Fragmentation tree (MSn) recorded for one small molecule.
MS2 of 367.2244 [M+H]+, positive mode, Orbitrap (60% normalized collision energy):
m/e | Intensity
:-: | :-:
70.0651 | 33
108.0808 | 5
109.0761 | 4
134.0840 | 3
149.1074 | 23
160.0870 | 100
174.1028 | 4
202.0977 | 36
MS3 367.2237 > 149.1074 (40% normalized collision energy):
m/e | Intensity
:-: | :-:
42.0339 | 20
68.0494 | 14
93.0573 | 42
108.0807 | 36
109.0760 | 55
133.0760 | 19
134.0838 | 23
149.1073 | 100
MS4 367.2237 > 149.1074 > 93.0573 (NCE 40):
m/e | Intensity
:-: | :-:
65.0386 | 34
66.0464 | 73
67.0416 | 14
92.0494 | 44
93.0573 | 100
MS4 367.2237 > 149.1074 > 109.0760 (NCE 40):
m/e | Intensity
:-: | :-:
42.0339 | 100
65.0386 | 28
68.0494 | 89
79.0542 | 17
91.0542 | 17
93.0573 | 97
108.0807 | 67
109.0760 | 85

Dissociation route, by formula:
C20H27N6O+ -(C11H14N4O)-> C9H13N2+ -(C3H6N)-> C6H7N+
C20H27N6O+ -(C11H14N4O)-> C9H13N2+ -(C3H4)-> C6H9N2+
1. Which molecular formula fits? C20H26N6O
2. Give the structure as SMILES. Cc1nc2ccnn2c(C)c1CCC(=O)N1CCCC1c1c(C)n[nH]c1C
